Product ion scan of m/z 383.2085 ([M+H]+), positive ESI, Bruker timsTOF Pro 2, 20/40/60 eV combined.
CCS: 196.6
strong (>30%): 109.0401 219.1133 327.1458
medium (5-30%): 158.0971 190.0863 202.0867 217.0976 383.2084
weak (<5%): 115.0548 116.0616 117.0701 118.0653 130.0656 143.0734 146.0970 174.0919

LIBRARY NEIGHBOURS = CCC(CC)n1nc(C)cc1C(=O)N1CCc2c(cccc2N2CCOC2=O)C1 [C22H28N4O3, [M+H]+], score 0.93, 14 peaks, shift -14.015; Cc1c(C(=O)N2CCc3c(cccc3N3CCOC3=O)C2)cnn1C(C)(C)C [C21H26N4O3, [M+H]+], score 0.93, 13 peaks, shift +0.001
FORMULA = C21H26N4O3
NAME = 3-[2-(1-tert-butyl-5-methyl-1H-pyrazole-3-carbonyl)-1,2,3,4-tetrahydroisoquinolin-5-yl]-1,3-oxazolidin-2-one
SMILES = N1(C(=O)c2cc(C)n(C(C)(C)C)n2)CCc2c(cccc2N2CCOC2=O)C1
